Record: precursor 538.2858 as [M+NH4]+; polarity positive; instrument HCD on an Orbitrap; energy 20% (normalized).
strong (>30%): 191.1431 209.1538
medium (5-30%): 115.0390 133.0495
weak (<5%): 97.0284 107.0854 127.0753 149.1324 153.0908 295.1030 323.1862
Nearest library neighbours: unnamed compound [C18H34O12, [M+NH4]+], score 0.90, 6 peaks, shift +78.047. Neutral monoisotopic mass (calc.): 520.2520. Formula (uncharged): C24H40O12. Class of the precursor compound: Fatty acyl glycosides. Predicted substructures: ketone, alcohol, glycoside. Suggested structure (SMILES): CC(C=CC1(O)C(C)CC(=O)CC1(C)C)OC1OC(COC2OCC(O)C(O)C2O)C(O)C(O)C1O.
